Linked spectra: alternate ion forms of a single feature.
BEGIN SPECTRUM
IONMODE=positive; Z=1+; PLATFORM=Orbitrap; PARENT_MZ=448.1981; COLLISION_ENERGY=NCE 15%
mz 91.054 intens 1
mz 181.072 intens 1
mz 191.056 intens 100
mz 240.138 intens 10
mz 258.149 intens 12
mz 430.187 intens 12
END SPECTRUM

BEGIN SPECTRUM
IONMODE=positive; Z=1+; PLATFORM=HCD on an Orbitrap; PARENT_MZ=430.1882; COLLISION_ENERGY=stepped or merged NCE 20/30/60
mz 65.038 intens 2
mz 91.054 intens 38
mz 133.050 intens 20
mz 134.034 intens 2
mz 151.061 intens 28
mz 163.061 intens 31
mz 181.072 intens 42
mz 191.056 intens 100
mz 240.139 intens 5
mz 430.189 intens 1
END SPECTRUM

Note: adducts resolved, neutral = 447.1908 from 448.1981 as [M+H]+; 447.1915 from 430.1882 as [M+H-H2O]+.
- Give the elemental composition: C24H25N5O4
- Fragmentation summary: from the [M+H]+ precursor, 430.187 C24H24N5O3+; 258.149 C16H20NO2+; 240.138 C16H18NO+; 191.056 C8H7N4O2+
- SMILES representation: COc1cccc(C(O)CN(Cc2ccccc2)C(=O)Cn2cnc3c(cnn3C)c2=O)c1
